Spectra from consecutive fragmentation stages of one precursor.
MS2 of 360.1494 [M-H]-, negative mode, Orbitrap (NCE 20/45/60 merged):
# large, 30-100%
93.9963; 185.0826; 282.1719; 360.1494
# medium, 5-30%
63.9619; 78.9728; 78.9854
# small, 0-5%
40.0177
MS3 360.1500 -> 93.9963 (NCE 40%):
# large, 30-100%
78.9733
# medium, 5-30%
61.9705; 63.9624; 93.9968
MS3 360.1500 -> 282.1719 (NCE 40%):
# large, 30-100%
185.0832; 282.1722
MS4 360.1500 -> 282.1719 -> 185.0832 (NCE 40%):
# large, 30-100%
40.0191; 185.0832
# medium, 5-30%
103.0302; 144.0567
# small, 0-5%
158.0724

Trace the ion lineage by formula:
C17H22N5O2S- -(C16H18N4)-> CH4NO2S-
C17H22N5O2S- -(CH2O2S)-> C16H20N5- -(C6H11N)-> C10H9N4-
FORMULA	C17H23N5O2S
SMILES	Cc1nc(NC2CCCC2CNS(C)(=O)=O)cc(-c2ccccn2)n1
